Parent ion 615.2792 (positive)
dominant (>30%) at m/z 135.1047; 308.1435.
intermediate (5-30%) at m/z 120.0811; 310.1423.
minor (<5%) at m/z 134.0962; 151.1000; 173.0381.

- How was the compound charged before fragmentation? [2M+H]+
- Enter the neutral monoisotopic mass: 307.1354
- what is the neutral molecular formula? C15H21N3O2S
- Suggested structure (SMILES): CCc1cccc(C)c1NS(=O)(=O)c1cn(C(C)C)cn1
- Which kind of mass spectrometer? Bruker timsTOF Pro 2
- Which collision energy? stepped 20/40/60 eV
- Collision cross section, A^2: 233.7
